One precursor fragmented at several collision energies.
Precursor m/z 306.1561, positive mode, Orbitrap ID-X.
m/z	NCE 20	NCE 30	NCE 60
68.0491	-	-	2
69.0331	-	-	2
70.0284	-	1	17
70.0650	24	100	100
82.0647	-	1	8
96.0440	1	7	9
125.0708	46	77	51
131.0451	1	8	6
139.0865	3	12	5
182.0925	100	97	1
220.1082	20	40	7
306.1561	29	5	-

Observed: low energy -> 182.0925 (C8H12N3O2+) base peak; high energy -> 70.0650 (C4H8N+) base peak.
1. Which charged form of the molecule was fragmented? [M+H]+
2. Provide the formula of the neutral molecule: C14H19N5O3
3. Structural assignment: Cc1cc(C)nc(OC2CCN(C(=O)N3CCNC3=O)C2)n1
